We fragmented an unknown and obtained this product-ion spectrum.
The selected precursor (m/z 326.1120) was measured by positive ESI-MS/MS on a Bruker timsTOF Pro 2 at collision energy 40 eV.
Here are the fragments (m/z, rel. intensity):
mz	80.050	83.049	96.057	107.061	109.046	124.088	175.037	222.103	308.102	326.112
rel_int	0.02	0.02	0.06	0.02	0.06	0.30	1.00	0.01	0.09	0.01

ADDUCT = [M+H]+
NEUTRAL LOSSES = H2O (water) to 308.102
FORMULA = C15H14F3N3O2
SMILES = O=C(Cc1cccc(OC(F)(F)F)c1)Nc1cc(C2CC2)n[nH]1
